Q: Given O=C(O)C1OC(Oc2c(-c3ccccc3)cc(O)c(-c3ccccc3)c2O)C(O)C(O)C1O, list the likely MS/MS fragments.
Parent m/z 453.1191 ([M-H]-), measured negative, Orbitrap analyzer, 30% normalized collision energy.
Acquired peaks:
59.0138/93
71.0138/66
72.9931/30
75.0088/54
85.0295/120
87.0088/35
95.0139/52
99.0088/56
103.0038/27
113.0246/288
115.0038/29
117.0195/26
129.0195/23
175.0248/52
275.0704/41
277.0857/999
